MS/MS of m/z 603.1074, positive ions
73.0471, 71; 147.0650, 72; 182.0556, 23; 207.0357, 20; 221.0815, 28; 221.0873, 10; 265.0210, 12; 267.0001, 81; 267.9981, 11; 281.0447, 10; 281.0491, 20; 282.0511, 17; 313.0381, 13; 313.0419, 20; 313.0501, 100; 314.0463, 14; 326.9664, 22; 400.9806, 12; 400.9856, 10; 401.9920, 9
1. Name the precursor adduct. [2M+Na]+
2. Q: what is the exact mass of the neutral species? 290.0586
3. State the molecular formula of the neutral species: C11H10N6O2S
4. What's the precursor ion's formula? C22H20N12NaO4S2+
5. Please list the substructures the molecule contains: sulfonamide; benzene ring; imidazole
6. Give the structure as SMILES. c1cccc(-n2cnc(NS(=O)(=O)c3c[nH]cn3)n2)c1
7. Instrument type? Bruker timsTOF Pro 2
8. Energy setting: 60 eV
9. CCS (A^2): 230.8
